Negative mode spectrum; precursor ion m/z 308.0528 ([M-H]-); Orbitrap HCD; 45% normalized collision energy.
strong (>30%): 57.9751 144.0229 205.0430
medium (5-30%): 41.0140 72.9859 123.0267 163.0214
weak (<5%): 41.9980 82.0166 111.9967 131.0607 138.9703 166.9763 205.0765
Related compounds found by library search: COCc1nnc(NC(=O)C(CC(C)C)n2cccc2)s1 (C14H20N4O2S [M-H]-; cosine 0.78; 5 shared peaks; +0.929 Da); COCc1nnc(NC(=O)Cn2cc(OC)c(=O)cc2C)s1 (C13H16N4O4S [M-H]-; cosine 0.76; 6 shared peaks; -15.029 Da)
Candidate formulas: C11H17FNO4PS (+0.3 ppm), C13H15N3O2S2 (-1.6 ppm), C9H12FN3O8 (-2.5 ppm), C8H15F3NO6P (+3.8 ppm); 36 CHNOPSFCl formulas within 5 ppm
Formula: C13H15N3O2S2
Best-matching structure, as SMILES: COCc1nnc(NC(=O)CSc2ccc(C)cc2)s1
